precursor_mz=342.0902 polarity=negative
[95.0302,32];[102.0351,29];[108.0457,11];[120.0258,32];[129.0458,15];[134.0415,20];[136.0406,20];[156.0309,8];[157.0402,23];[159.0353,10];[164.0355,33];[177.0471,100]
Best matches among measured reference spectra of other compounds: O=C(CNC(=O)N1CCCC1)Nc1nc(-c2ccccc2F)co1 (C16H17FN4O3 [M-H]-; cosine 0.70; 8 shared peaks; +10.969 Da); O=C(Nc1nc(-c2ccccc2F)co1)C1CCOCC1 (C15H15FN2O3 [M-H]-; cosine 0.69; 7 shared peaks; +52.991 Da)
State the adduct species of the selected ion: [M-H]-
Composition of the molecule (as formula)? C17H14FN3O4
What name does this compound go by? N-[3-(2-fluorophenyl)-1,2-oxazol-5-yl]-2-[(furan-3-yl)formamido]propanamide
Which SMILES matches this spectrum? CC(NC(=O)c1ccoc1)C(=O)Nc1cc(-c2ccccc2F)no1
Instrument: Bruker timsTOF Pro 2
Which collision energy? 40 eV
CCS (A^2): 184.6
